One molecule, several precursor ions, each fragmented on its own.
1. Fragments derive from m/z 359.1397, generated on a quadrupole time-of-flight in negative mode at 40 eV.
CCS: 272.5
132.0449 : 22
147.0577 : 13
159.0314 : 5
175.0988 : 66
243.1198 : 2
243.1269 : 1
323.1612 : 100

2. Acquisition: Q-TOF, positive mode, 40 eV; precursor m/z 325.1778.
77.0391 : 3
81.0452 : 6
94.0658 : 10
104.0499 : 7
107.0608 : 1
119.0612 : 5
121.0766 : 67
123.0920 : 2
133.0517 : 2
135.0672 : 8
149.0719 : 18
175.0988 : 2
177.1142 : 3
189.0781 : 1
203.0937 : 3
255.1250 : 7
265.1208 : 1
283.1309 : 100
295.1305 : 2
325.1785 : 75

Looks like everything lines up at 324.1703 from 359.1397 as [M+Cl]-; 324.1705 from 325.1778 as [M+H]+ neutral.
Q: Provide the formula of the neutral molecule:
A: C17H20N6O
Q: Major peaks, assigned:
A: from the [M+H]+ precursor, 283.1309 C14H15N6O+, 149.0719 C8H9N2O+, 135.0672 C6H7N4+, 121.0766 C7H9N2+, 94.0658 C6H8N+
Q: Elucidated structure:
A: CC(C)n1ncc2cc(NC(=O)C3CCn4cncc4C3)cnc21
